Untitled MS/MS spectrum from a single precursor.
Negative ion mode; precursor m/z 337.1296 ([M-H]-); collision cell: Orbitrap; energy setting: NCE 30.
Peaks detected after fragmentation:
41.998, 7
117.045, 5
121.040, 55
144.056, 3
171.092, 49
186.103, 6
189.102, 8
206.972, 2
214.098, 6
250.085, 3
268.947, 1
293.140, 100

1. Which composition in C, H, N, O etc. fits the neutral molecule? C18H18N4O3
2. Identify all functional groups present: carboxylic acid, amide, benzene ring, pyridine, imidazole
3. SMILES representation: CC(C)C(NC(=O)c1ccc(C(=O)O)cn1)c1nc2ccccc2[nH]1
